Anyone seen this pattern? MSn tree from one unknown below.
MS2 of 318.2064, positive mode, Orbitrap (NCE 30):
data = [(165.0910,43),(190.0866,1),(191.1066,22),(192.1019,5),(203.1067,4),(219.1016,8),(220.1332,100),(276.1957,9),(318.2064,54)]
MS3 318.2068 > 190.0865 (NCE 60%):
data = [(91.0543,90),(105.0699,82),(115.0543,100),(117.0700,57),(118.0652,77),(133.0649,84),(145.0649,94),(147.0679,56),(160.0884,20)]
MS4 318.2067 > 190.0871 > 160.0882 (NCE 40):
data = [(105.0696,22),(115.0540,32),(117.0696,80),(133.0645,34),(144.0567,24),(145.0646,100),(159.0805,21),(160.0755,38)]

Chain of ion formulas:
C19H28NO3+ -(C8H16O)-> C11H12NO2+ -(NO)-> C11H12O+
Which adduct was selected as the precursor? [M+H]+
Which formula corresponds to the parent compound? C19H27NO3
Propose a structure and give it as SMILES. COc1cc2c(cc1OC)C1CC(=O)C(CC(C)C)CN1CC2
Which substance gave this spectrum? Tetrabenazine
